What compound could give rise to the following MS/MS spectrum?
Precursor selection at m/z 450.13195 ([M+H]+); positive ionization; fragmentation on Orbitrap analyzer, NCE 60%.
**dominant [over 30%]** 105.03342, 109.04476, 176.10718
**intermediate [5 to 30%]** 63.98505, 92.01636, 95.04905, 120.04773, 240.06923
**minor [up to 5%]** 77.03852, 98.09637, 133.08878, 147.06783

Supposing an [M+H]+ ion, M works out to 450.13195 - 1.0073 = 449.1247 Da.
Elemental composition C21H24FN3O3S2 (+0.8 ppm, RDBE 11), picked from 128 formulas within 5 ppm.
Main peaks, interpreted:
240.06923 C11H14NO3S+, loss of C10H11FN2S
147.06783 C9H9NO+, loss of C12H16FN2O2S2
120.04773 C4H10NOS+, loss of C17H15FN2O2S
109.04476 C7H6F+, loss of C14H19N3O3S2; fluorobenzyl
105.03342 C7H5O+, loss of C14H20FN3O2S2; benzoyl
92.01636 C2H6NOS+, loss of C19H19FN2O2S
77.03852 C6H5+, loss of C15H20FN3O3S2; phenyl
Substructure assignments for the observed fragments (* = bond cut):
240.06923 *C(=O)c1ccc(S(=O)(=O)N(CC)CC)cc1
109.04476 *Cc1cccc(F)c1
105.03342 *C(=O)c1ccc(*)cc1
The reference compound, CCN(CC)S(=O)(=O)c1ccc(C(=O)N2CCN=C2SCc2cccc(F)c2)cc1, has the formula C21H24FN3O3S2.
